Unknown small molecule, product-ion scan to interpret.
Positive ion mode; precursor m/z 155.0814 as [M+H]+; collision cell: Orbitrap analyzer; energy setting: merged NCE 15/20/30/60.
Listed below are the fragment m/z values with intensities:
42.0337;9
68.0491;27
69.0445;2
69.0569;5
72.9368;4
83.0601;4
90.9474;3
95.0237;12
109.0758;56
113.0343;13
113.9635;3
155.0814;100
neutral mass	154.0742
fragments	109.0758 C6H9N2+; 95.0237 C4H3N2O+; 83.0601 C4H7N2+
formula	C7H10N2O2
smiles	Cc1nn(C)cc1CC(=O)O
